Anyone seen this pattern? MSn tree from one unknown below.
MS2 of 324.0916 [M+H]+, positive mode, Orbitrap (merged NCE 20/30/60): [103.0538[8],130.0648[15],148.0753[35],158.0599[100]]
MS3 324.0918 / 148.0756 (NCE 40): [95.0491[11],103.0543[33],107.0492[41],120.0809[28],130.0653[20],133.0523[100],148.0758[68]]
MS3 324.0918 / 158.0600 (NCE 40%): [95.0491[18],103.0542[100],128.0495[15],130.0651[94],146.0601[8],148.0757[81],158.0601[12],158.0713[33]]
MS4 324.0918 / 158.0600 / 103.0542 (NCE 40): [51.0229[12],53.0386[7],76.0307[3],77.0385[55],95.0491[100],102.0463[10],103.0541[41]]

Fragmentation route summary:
C16H14N5OS+, minus C6H6N4S gives C10H8NO+, minus C2HNO gives C8H7+
Question: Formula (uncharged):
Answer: C16H13N5OS
Question: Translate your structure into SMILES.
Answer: Cn1ccc2c(C(=O)Nc3cn[nH]c3-c3nccs3)cccc21
